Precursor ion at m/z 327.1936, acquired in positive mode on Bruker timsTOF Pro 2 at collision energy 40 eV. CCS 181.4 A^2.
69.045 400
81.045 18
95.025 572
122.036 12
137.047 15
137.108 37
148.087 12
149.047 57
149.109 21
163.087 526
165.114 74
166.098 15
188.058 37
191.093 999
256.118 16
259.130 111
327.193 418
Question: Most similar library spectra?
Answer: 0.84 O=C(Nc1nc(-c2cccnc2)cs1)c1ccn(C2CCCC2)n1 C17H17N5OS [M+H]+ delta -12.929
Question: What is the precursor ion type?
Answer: [M+H]+
Question: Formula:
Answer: C17H22N6O
Question: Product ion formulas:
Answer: 259.130 C12H15N6O+, 191.093 C9H11N4O+, 163.087 C9H11N2O+, 95.025 C4H3N2O+, 69.045 C3H5N2+
Question: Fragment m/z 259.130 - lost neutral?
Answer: C5H8
Question: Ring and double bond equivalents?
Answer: 10
Question: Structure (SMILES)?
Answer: O=C(Nc1cncnc1N1CCCC1)c1ccn(C2CCCC2)n1
